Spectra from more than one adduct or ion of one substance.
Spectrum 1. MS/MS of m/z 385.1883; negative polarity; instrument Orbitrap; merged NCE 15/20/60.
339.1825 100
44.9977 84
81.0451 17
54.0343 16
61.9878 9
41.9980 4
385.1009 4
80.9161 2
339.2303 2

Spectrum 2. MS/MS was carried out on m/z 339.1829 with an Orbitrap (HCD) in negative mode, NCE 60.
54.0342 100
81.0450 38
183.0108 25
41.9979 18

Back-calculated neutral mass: 340.1901 from 385.1883 as [M+HCOO]-, 340.1902 from 339.1829 as [M-H]-.
Formula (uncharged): C19H24N4O2. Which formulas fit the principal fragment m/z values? from the [M-H]- precursor, 41.9979 CNO-. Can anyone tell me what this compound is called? 1-METHYL-N-{[1-(3-METHYLBUTANOYL)-2,3-DIHYDRO-1H-INDOL-5-YL]METHYL}-1H-PYRAZOLE-5-CARBOXAMIDE. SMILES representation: CC(C)CC(=O)N1CCc2cc(CNC(=O)c3ccnn3C)ccc21.
